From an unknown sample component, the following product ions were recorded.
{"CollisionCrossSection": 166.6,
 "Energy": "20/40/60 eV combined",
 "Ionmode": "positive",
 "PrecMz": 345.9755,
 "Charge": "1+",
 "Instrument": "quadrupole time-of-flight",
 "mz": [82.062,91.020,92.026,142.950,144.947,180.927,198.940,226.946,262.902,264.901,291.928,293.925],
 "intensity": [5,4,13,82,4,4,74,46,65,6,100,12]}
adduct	[M+H]+
formula	C12H12BrNO4S
smiles	c1c(S(=O)(=O)N2CC=CCC2)ccc(C(=O)O)c1Br
